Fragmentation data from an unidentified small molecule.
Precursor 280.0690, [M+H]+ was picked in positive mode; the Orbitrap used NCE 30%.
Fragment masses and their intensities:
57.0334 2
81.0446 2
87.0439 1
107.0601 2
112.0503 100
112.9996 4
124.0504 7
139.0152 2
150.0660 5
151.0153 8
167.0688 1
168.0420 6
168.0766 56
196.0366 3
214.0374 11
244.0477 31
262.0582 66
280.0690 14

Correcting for [M+H]+, the parent compound comes out at 280.0690 - 1.0073 = 279.0617 Da.
Filtering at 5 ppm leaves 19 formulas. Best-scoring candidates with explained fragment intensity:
C11H5N9O +0.1 ppm, 59%
C13H8F3N3O -0.8 ppm, 61%
C8H14N3O6P -1.1 ppm, 100%
C9H14ClN3O5 -1.7 ppm, 85%
C8H14FN5OS2 -2.4 ppm, 61%
Top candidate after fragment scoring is C8H14N3O6P at -1.1 ppm with RDBE 4.
Going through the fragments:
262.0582 C8H13N3O5P+, loss of water (H2O)
244.0477 C8H11N3O4P+, loss of two waters (H4O2)
214.0374 C7H9N3O3P+, loss of CH6O3
168.0766 C7H10N3O2+, loss of CH5O4P
151.0153 C4H8O4P+, loss of C4H7N3O2
150.0660 C7H8N3O+, loss of CH7O5P
124.0504 C5H6N3O+, loss of C3H9O5P
112.9996 CH6O4P+, loss of C7H9N3O2
112.0503 C4H6N3O+, loss of C4H9O5P
Fragments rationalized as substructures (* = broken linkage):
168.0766 *C(CO)Cn1ccc(N)nc1=O
150.0660 *CC(*)Cn1ccc(N)nc1=O
124.0504 *Cn1ccc(N)nc1=O
112.9996 *OCP(=O)(O)O
What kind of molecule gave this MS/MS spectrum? Organoheterocyclic compounds > Diazines > Pyrimidines and pyrimidine derivatives
It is Cidofovir, C8H14N3O6P; SMILES string Nc1ccn(CC(CO)OCP(=O)(O)O)c(=O)n1.
